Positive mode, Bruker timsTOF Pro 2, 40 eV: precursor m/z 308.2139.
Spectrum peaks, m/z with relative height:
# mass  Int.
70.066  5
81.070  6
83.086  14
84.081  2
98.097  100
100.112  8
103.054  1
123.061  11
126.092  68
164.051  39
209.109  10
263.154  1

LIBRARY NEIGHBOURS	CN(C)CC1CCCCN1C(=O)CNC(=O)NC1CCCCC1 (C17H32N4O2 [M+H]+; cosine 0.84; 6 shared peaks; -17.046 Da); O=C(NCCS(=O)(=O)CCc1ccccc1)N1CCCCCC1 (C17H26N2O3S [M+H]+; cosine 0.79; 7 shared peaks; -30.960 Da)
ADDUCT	[M+H]+
NEUTRAL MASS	307.2060
FORMULA	C17H26FN3O
FRAGMENTS	164.051 C9H7FNO+, 126.092 C7H12NO+, 98.097 C6H12N+
GROUPS	tertiary amine, urea, benzene ring, piperidine, aryl fluoride
SMILES	CC1CCCCN1C(=O)NCc1ccc(F)c(CN(C)C)c1
